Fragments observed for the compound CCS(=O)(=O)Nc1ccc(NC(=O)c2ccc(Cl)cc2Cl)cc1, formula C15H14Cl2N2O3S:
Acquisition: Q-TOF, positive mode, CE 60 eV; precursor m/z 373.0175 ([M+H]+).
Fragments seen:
strong (>30%): 144.961 [C6H3Cl2+] 172.956 [C7H3Cl2O+]
medium (5-30%): 108.984 [C6H2Cl+]
CCS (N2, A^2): 189.0
